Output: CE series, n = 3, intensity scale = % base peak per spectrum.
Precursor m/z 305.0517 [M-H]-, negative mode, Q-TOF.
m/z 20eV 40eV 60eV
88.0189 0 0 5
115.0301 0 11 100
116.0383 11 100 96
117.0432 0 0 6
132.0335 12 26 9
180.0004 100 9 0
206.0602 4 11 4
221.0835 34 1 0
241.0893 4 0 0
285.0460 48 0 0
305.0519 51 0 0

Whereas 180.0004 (C7H4N2O2S-) is the most intense fragment under gentle conditions, 115.0301 (C7H3N2-) prevails under harsh ones.
fragments: 285.0460 C13H9N4O2S-, 180.0004 C7H4N2O2S-, 116.0383 C7H4N2-, 115.0301 C7H3N2-
formula: C13H11FN4O2S
smiles: CN(c1ncccc1F)S(=O)(=O)c1c[nH]c2ncccc12
